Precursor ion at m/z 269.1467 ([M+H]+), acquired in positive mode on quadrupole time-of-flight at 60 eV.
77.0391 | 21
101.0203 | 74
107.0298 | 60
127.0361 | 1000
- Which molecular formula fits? C14H18F2N2O
- Any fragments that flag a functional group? 77.0391 = phenyl
- Number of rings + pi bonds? 6
- 2D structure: NC(=O)CC1CCCCN1Cc1c(F)cccc1F
- Which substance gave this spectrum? 2-{1-[(2,6-difluorophenyl)methyl]piperidin-2-yl}acetamide
